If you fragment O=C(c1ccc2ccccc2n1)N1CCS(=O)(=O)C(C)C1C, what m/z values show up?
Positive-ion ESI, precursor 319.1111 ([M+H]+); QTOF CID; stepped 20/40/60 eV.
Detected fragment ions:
```text
101.039 -> 60
128.050 -> 999
156.045 -> 105
319.112 -> 381
```
